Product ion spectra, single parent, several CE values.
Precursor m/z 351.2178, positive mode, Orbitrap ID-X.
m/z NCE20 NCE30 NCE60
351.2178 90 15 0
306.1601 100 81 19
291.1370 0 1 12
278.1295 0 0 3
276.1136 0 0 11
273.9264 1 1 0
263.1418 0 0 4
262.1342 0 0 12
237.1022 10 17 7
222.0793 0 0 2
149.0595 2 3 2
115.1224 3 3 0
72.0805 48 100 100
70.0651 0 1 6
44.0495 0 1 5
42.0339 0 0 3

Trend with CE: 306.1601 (C19H20N3O+) dominant early, 72.0805 (C4H10N+) dominant late.
1. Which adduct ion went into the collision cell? [M+H]+
2. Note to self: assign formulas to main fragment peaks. 306.1601 C19H20N3O+; 291.1370 C18H17N3O+; 276.1136 C17H14N3O+; 262.1342 C17H16N3+; 237.1022 C15H13N2O+; 72.0805 C4H10N+
3. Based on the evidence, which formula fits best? C21H26N4O
4. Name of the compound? N-[2-(DIMETHYLAMINO)ETHYL]-N-ETHYL-2-(4-METHOXYPHENYL)QUINAZOLIN-4-AMINE
5. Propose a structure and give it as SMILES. CCN(CCN(C)C)c1nc(-c2ccc(OC)cc2)nc2ccccc12
